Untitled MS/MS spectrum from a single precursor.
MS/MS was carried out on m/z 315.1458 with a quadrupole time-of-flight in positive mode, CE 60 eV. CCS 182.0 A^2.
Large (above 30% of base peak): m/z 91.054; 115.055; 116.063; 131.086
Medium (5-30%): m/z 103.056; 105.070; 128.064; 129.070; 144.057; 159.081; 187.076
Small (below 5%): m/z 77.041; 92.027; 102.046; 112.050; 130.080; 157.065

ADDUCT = [M+H]+
PRECURSOR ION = C16H19N4O3+
FORMULA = C16H18N4O3
GROUPS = amide, benzene ring, furan
SMILES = Cc1ccc(C)c2c(C)c(C(=O)NCCc3n[nH]c(=O)[nH]3)oc12
NAME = 3,4,7-trimethyl-N-[2-(5-oxo-4,5-dihydro-1H-1,2,4-triazol-3-yl)ethyl]-1-benzofuran-2-carboxamide
